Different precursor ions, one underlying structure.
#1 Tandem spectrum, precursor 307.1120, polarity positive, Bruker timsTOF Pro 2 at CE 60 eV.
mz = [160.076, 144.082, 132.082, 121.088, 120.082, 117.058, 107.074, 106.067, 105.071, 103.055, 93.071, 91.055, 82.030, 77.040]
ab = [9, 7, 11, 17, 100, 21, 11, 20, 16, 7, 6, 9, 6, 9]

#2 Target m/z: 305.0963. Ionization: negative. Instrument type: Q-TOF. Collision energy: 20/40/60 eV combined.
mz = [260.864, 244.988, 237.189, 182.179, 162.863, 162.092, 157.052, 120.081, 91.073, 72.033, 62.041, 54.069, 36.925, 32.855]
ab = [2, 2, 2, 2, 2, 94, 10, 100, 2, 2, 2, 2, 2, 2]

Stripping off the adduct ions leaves 306.1047 from 307.1120 as [M+H]+; 306.1036 from 305.0963 as [M-H]-.
Molecular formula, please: C15H18N2O3S
Top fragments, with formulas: from the [M+H]+ precursor, 132.082 C9H10N+, 120.082 C8H10N+, 117.058 C8H7N+, 106.067 C7H8N+, 105.071 C8H9+
What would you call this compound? N-(2,6-dimethylphenyl)-2-[(5-methyl-1,2-oxazol-3-yl)methanesulfinyl]acetamide
What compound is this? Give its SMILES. Cc1cc(CS(=O)CC(=O)Nc2c(C)cccc2C)no1
